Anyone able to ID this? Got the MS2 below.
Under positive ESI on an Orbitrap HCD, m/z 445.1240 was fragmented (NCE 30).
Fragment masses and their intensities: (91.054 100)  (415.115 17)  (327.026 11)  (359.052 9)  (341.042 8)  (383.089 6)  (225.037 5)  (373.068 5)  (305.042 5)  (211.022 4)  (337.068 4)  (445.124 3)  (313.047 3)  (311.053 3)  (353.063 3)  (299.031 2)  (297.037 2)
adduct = [M+H]+
neutral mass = 444.1177
precursor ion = C22H25N2O4S2+
fragments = 415.115 C21H23N2O3S2+; 383.089 C20H19N2O2S2+; 373.068 C18H17N2O3S2+; 359.052 C17H15N2O3S2+; 341.042 C17H13N2O2S2+; 337.068 C15H17N2O3S2+; 327.026 C16H11N2O2S2+; 91.054 C7H7+
neutral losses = CH2O (formaldehyde) to 415.115
diagnostic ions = 91.054 = benzyl/tropylium
formula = C22H24N2O4S2
rdbe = 12
groups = ester, methoxy, thioether, benzene ring, thiophene, pyrimidine
smiles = C(C)C1(C)Cc2c(sc3nc(SCC(=O)OC)n(Cc4ccccc4)c(=O)c23)CO1
